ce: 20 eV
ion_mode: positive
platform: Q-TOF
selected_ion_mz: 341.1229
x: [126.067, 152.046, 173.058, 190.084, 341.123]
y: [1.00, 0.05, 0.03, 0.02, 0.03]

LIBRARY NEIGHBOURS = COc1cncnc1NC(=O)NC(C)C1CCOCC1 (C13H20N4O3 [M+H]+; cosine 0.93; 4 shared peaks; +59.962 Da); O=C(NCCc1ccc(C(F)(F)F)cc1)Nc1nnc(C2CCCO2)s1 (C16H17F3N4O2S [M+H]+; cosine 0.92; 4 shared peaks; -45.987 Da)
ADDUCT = [M+H]+
CANDIDATE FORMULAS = C10H18F6N4S (0.0 ppm), C15H15F3N4O2 (+2.7 ppm), C14H20ClF3N2O2 (-2.7 ppm), C15H24ClF2O2P (-4.2 ppm), C11H22Cl2N6O2 (-7.4 ppm); 77 CHNOPSFCl formulas within 10 ppm
FORMULA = C15H15F3N4O2
PRECURSOR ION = C15H16F3N4O2+
SMILES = Cn1ccnc(NC(=O)NCc2ccccc2CC(F)(F)F)c1=O
